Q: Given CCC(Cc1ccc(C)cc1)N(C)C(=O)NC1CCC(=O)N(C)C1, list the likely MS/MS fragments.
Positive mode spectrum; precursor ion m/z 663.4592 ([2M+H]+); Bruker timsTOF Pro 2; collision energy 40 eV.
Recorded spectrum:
mz = [105.0719,129.1020,147.1169,186.1250,204.1396,332.2341];
rel = [143,52,53,85,904,999];
ion = ["C8H9+","C6H13N2O+","C11H15+","C8H16N3O2+","C13H18NO+","C19H30N3O2+"]
Collision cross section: 259.6
